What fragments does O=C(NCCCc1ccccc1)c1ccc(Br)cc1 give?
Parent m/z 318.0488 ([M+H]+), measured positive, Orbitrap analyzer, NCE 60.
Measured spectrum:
182.9438 999 C7H4BrO+
91.0538 644 C7H7+
172.9595 151
94.0409 58
